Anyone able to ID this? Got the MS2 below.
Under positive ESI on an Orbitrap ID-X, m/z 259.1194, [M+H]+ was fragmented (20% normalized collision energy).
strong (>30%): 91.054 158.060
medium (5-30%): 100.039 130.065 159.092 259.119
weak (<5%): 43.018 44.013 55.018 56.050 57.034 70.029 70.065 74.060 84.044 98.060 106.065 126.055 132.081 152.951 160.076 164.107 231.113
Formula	C13H14N4O2
Smiles	O=C(c1cn(Cc2ccccc2)nn1)N1CC(O)C1
